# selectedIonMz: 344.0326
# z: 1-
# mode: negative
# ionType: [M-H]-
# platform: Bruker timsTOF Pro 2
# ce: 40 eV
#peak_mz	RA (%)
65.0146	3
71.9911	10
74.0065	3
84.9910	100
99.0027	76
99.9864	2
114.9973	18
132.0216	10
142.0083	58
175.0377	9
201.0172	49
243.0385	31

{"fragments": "201.0172 C9H4F3O2-; 175.0377 C8H6F3O-; 142.0083 C4H4N3OS-; 99.0027 C3H3N2S-; 84.9910 CF3O-", "formula": "C13H10F3N3O3S", "groups": "amide; benzene ring; thiazole; trifluoromethyl", "smiles": "NC(=O)c1csc(NC(=O)Cc2ccc(OC(F)(F)F)cc2)n1", "name": "2-{2-[4-(trifluoromethoxy)phenyl]acetamido}-1,3-thiazole-4-carboxamide"}
